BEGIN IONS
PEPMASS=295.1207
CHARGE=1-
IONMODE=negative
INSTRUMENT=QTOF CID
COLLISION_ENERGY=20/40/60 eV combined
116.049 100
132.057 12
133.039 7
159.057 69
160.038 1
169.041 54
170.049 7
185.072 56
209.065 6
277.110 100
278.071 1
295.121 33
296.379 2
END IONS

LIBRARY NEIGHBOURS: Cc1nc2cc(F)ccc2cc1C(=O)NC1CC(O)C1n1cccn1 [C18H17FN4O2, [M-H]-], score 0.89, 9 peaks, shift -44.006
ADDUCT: [M-H]-
CANDIDATE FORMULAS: C16H16N4O2 (+2.2 ppm), C12H21FO7 (+2.9 ppm), C8H20N6O4S (+4.4 ppm), C13H20N4O2S (-9.2 ppm), C13H26ClO3P (-9.6 ppm); 28 CHNOPSFCl formulas within 10 ppm
FORMULA: C16H16N4O2
FRAGMENTS: 277.110 C16H13N4O-; 159.057 C9H7N2O-; 116.049 C8H6N-
SMILES: Cc1cc(C#N)ccc1C(=O)NC1CC(O)C1n1cccn1
